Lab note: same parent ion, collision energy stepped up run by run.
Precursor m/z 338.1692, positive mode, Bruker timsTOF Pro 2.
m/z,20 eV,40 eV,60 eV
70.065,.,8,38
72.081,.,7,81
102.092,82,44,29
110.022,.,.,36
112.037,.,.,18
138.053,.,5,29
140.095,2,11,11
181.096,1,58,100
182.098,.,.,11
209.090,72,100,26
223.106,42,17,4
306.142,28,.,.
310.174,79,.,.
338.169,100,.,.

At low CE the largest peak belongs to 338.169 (C14H23F3N3O3+); by high CE, 181.096 (C7H12F3N2+) is largest.
Q: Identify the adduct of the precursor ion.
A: [M+H]+
Q: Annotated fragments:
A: 310.174 C13H23F3N3O2+, 306.142 C13H19F3N3O2+, 223.106 C9H14F3N2O+, 209.090 C8H12F3N2O+, 181.096 C7H12F3N2+, 140.095 C7H12N2O+, 138.053 C5H7F3N+, 112.037 C3H5F3N+
Q: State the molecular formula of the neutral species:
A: C14H22F3N3O3
Q: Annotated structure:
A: COCCN1CCCN(C2CCN(CC(F)(F)F)C2=O)CC1=O
